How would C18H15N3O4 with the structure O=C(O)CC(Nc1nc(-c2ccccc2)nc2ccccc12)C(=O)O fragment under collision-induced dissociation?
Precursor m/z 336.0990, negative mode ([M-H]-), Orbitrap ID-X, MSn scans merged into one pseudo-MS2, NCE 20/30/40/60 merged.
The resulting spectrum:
mass 336.097 I 6.1
mass 292.107 I 6.4
mass 248.118 I 2.1
mass 220.087 I 100.0
mass 207.092 I 2.1
mass 193.076 I 2.3
mass 142.040 I 25.6
mass 117.045 I 58.1
mass 115.003 I 8.0
mass 71.013 I 5.7
mass 41.014 I 6.6
